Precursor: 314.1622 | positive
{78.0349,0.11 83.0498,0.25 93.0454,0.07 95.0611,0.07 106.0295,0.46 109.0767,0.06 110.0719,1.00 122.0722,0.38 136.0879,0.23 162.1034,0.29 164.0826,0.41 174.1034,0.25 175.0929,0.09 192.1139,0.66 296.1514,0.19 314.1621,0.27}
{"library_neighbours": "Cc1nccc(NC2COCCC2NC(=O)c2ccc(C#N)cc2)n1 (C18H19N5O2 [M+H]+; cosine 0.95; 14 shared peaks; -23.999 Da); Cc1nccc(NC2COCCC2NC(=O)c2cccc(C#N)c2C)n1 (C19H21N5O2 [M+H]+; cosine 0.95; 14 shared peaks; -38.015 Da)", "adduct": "[M+H]+", "candidate_formulas": "C16H19N5O2 (+3.3 ppm), C13H23ClF3N3 (+5.3 ppm), C11H19F4N5O (+7.5 ppm); 27 CHNOPSFCl formulas within 10 ppm", "formula": "C16H19N5O2", "smiles": "Cc1nccc(NC2COCCC2NC(=O)c2ccncc2)n1", "instrument": "Bruker timsTOF Pro 2", "collision_energy": "40 eV"}
